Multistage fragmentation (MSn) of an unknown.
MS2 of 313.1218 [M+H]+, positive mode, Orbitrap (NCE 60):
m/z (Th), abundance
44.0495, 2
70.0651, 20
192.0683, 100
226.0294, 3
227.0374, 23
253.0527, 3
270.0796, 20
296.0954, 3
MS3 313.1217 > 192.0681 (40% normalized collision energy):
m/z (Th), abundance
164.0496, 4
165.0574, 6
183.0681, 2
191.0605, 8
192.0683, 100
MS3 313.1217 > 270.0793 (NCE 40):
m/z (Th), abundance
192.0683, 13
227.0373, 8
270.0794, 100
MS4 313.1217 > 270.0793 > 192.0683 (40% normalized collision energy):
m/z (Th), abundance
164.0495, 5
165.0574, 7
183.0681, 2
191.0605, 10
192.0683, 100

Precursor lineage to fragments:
C17H18ClN4+ -(C4H10ClN2)-> C13H8N2+
C17H18ClN4+ -(C2H5N)-> C15H13ClN3+ -(C2H5ClN)-> C13H8N2+
- Identify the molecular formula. C17H17ClN4
- Molecule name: N-Desmethylclozapine
- Annotated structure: Clc1ccc2c(c1)N=C(N1CCNCC1)c1ccccc1N2
